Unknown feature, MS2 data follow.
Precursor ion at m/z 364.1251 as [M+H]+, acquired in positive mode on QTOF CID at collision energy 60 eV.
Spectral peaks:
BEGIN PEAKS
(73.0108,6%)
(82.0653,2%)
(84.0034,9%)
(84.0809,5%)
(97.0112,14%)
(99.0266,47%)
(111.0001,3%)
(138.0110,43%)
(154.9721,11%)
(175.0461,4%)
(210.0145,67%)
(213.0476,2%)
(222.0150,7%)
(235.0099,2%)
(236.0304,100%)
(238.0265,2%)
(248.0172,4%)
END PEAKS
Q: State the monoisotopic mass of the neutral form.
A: 363.1172
Q: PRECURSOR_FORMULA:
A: C18H23ClN3OS+
Q: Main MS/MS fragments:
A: 236.0304 C12H11ClNS+, 222.0150 C11H9ClNS+, 210.0145 C10H9ClNS+
Q: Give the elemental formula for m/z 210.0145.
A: C10H9ClNS+
Q: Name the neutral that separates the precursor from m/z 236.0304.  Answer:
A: C6H12N2O
Q: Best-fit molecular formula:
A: C18H22ClN3OS
Q: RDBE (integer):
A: 9
Q: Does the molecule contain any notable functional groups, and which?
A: amide, secondary amine, benzene ring, thiazole, aryl chloride
Q: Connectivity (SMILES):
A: Cc1nc(-c2ccc(Cl)cc2)sc1C(C)NC(=O)CNCC1CC1
Q: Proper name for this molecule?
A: N-{1-[2-(4-chlorophenyl)-4-methyl-1,3-thiazol-5-yl]ethyl}-2-[(cyclopropylmethyl)amino]acetamide
